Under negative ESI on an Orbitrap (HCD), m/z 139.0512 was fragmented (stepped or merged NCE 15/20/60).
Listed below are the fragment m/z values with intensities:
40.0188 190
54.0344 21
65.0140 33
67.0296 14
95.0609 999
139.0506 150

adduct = [M-H]-
neutral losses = CO2 (carbon dioxide) to 95.0609
formula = C6H8N2O2
smiles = CCc1cc(C(=O)O)n[nH]1
